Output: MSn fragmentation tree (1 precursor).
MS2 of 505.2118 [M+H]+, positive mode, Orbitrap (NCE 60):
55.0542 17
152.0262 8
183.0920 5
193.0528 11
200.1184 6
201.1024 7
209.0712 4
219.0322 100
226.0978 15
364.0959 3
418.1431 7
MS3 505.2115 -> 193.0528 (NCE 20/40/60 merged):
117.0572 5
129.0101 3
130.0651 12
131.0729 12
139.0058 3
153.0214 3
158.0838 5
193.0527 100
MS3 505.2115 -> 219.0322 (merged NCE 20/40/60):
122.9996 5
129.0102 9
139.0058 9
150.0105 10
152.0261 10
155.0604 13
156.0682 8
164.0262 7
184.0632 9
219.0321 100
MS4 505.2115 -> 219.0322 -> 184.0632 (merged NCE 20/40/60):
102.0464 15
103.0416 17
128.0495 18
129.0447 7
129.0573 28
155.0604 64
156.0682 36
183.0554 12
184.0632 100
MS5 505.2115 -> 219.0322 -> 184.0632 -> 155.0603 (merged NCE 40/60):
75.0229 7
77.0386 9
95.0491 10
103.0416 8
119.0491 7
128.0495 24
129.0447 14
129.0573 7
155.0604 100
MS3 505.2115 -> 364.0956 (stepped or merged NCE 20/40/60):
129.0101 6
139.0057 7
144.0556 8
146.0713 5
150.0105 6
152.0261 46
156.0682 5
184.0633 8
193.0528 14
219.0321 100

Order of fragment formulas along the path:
C27H30ClN6O2+ -(C17H20N4O2)-> C10H10ClN2+
C27H30ClN6O2+ -(C16H22N4O)-> C11H8ClN2O+ -(Cl)-> C11H8N2O+ -(CHO)-> C10H7N2+
C27H30ClN6O2+ -(C8H15NO)-> C19H15ClN5O+
- Identify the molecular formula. C27H29ClN6O2
- What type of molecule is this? Anilides
- Elucidated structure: Cc1c(C(=O)Nc2ccc(N3CCC(N4CCOCC4)CC3)c(C#N)c2)cnn1-c1ccc(Cl)cc1
